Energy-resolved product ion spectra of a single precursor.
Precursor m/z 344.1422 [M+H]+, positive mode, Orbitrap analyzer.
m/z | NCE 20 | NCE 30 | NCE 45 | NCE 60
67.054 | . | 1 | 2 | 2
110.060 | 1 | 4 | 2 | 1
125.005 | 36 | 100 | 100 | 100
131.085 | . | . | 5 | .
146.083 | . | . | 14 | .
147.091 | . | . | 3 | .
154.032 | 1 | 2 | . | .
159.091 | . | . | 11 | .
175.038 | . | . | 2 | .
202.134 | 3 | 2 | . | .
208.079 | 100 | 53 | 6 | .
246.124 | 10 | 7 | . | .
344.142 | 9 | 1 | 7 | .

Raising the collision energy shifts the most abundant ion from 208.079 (C11H14NOS+) to 125.005 (C6H5OS+).
{"fragments": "246.124 C13H16N3O2+, 208.079 C11H14NOS+, 159.091 C10H11N2+, 146.083 C9H10N2+, 125.005 C6H5OS+", "formula": "C18H21N3O2S", "smiles": "c1cc(C2CC2)nnc1OCC1CCN(C(=O)c2cc(C)cs2)C1"}
